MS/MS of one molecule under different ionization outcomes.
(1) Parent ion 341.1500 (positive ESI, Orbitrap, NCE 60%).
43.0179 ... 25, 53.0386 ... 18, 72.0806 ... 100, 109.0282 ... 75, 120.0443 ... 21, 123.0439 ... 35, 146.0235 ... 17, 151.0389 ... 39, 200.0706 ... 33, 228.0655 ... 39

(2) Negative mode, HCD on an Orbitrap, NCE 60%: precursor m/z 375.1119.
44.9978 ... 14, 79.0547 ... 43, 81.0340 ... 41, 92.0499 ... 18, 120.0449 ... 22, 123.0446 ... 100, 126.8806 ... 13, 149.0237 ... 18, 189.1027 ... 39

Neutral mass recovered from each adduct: 340.1427 from 341.1500 as [M+H]+; 340.1425 from 375.1119 as [M+Cl]-.
{"formula": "C19H20N2O4", "fragments": "from the [M+Cl]- precursor, 189.1027 C11H13N2O-, 123.0446 C7H7O2-, 120.0449 C7H6NO-, 81.0340 C5H5O-, 79.0547 C6H7-", "smiles": "N(C(=O)c1c(C)cc(=O)oc1C)c1ccccc1C(=O)N1CCCC1"}
